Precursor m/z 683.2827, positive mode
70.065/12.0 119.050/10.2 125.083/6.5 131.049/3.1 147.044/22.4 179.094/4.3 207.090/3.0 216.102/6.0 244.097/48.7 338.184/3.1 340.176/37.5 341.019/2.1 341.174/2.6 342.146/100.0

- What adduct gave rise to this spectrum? [2M+H]+
- Exact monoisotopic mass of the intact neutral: 341.1376
- Provide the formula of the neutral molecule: C18H19N3O4
- formula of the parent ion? C36H39N6O8+
- 2D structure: CCc1nc(C2CCCN2C(=O)C2Cc3ccccc3C(=O)O2)no1
- MS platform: Bruker timsTOF Pro 2
- Which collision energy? 20/40/60 eV combined
- CCS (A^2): 240.9
